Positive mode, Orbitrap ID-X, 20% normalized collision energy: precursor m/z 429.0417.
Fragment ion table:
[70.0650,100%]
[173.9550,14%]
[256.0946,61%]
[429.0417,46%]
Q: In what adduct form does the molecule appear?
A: [M+H]+
Q: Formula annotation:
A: C18H16BrF3N2O2
Q: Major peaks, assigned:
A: 256.0946 C13H13F3NO+, 173.9550 C5H5BrNO+, 70.0650 C4H8N+
Q: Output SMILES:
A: O=C(Cc1cccc(C(F)(F)F)c1)N1CCC(Oc2ccc(Br)cn2)C1
